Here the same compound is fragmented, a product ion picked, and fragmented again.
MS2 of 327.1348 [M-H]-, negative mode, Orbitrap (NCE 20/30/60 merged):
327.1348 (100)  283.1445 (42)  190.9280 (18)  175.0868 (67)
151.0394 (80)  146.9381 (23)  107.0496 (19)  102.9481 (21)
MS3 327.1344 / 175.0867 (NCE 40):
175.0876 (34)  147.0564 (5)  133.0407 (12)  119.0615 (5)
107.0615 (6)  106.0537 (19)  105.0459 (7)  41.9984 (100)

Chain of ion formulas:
C18H19N2O4-, minus C8H8O3 gives C10H11N2O-
Question: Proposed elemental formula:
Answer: C18H20N2O4
Question: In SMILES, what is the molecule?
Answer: O=C(O)C1CC=CCC1C(=O)Nc1ccc(N2CCCC2=O)cc1
